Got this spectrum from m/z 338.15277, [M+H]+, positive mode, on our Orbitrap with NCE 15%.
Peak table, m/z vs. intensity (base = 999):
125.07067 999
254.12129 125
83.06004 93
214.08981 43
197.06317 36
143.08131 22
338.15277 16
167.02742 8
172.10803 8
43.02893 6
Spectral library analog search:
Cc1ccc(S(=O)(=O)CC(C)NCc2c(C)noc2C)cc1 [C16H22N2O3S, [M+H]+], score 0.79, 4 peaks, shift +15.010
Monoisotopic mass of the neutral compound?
337.1460
From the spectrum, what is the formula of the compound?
C16H23N3O3S
Formula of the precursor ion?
C16H24N3O3S+
Interpreted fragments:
254.12129 C13H20NO2S+; 214.08981 C10H16NO2S+; 197.06317 C10H13O2S+; 125.07067 C6H9N2O+; 83.06004 C4H7N2+
How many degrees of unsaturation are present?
7
Inferred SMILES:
O=S(=O)(NC(C)(C)c1noc(C)n1)c1ccc(C(C)(C)C)cc1
Name:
4-tert-butyl-N-[2-(5-methyl-1,2,4-oxadiazol-3-yl)propan-2-yl]benzene-1-sulfonamide
